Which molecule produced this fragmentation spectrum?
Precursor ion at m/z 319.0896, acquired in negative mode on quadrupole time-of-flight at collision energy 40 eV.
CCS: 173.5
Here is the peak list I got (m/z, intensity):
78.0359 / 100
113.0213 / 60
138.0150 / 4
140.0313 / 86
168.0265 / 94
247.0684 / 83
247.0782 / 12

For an [M-H]- ion, the uncharged species has mass 319.0896 + 1.0073 = 320.0969 Da.
Mass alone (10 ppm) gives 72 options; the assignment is C16H14F2N2O3, error -1.2 ppm, RDBE 10.
Explained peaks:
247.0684 C13H9F2N2O-, loss of C3H4O2
168.0265 C8H4F2NO-, loss of C8H9NO2
140.0313 C7H4F2N-, loss of C9H9NO3
138.0150 C7H2F2N-, loss of C9H11NO3
113.0213 C6H3F2-, loss of C10H10N2O3
Which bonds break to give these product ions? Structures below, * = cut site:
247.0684 *N(Cc1ccc(F)c(F)c1)C(=O)c1cccnc1
168.0265 *C(=O)N(*)Cc1ccc(F)c(F)c1
140.0313 *N(*)Cc1ccc(F)c(F)c1
138.0150 *N(*)Cc1ccc(F)c(F)c1
ID: O=C(O)CCN(Cc1ccc(F)c(F)c1)C(=O)c1cccnc1  FORMULA: C16H14F2N2O3
